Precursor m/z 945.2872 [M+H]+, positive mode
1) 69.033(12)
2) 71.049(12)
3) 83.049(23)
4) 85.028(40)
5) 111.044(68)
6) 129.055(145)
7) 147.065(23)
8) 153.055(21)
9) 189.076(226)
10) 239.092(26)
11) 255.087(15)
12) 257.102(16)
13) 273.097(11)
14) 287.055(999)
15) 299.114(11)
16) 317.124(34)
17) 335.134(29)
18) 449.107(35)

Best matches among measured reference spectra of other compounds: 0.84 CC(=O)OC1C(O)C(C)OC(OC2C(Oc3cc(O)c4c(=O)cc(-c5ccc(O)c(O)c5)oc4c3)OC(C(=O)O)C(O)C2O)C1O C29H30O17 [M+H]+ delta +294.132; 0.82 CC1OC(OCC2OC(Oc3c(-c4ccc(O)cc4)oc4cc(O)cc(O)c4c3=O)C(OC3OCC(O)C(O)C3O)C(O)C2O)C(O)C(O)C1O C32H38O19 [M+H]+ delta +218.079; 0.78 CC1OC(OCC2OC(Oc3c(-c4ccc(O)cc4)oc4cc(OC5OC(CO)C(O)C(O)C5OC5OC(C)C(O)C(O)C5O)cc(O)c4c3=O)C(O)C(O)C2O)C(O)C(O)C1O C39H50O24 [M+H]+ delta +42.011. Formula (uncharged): C41H52O25. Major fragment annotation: 449.107 C21H21O11+; 189.076 C8H13O5+; 129.055 C6H9O3+; 111.044 C6H7O2+; 85.028 C4H5O2+. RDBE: 16. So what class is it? Flavonoid glycosides. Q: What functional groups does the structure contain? ester, phenol, alcohol, glycoside, benzene ring. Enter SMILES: CC(=O)OC1C(C)OC(OC2C(Oc3c(-c4ccc(O)cc4)oc4cc(OC5OC(CO)C(O)C(O)C5O)cc(O)c4c3=O)OC(COC3OC(C)C(O)C(O)C3O)C(O)C2O)C(O)C1O. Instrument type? Orbitrap ID-X. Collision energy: NCE 20.
